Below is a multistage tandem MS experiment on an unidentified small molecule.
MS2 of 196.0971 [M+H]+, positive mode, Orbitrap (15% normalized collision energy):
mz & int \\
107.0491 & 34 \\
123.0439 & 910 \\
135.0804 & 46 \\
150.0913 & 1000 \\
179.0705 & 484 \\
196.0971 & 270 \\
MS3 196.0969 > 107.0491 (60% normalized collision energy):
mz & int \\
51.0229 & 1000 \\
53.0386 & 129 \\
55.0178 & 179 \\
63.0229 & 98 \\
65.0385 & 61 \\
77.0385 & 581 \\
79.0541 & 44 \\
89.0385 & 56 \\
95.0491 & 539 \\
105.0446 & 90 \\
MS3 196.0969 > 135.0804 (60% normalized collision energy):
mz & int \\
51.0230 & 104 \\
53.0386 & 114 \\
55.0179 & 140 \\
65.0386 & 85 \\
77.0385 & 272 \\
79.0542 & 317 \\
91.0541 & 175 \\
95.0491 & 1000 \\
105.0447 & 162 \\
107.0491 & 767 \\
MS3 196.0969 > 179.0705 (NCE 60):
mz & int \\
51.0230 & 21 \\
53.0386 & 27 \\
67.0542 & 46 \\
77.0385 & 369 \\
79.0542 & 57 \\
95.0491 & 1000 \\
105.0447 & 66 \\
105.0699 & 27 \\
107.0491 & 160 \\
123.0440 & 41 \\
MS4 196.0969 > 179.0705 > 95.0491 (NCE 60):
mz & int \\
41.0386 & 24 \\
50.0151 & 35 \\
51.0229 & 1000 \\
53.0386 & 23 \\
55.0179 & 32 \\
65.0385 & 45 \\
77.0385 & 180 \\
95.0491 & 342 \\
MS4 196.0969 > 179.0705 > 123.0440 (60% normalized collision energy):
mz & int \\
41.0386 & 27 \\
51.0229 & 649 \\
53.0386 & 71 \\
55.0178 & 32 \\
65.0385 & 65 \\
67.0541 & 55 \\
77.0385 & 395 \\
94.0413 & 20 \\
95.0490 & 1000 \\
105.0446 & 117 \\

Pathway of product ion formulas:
C10H14NO3+ -(C3H7NO2)-> C7H7O+
C10H14NO3+ -(CH3NO2)-> C9H11O+
C10H14NO3+ -(H3N)-> C10H11O3+ -(C4H4O2)-> C6H7O+
C10H14NO3+ -(H3N)-> C10H11O3+ -(C3H4O)-> C7H7O2+
Which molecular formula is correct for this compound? C10H13NO3. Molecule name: Metyrosine. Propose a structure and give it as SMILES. CC(N)(Cc1ccc(O)cc1)C(=O)O.
